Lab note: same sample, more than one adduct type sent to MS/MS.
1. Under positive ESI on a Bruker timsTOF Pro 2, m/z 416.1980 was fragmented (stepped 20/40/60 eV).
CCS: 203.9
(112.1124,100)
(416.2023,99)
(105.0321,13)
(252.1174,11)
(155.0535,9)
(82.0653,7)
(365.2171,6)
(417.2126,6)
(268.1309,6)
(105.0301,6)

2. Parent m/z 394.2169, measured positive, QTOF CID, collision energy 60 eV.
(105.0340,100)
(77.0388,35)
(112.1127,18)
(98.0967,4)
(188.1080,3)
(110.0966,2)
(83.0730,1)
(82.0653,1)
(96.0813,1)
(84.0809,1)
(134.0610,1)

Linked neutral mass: 393.2088 from 416.1980 as [M+Na]+; 393.2096 from 394.2169 as [M+H]+
Formula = C20H31N3O3S
Fragments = from the [M+H]+ precursor, 112.1127 C7H14N+; 105.0340 C7H5O+; 98.0967 C6H12N+; 77.0388 C6H5+
Smiles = CN1CCC(CN(C)S(=O)(=O)C2CCCN(C(=O)c3ccccc3)C2)CC1
